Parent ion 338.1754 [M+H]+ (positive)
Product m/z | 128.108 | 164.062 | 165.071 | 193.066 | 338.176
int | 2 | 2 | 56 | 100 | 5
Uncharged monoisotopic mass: 337.1678. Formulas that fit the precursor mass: C21H23NO3 (+1.0 ppm), C15H29Cl2N3O (-1.9 ppm), C16H23F4NO2 (+4.8 ppm), C14H20FN7O2 (+5.6 ppm), C17H19N7O (+8.9 ppm); 37 CHNOPSFCl formulas within 10 ppm. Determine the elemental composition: C21H23NO3. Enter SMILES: O=C(NC(CO)C1CCOCC1)c1ccc2c(c1)Cc1ccccc1-2. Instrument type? Bruker timsTOF Pro 2. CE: stepped 20/40/60 eV. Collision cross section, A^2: 185.7.
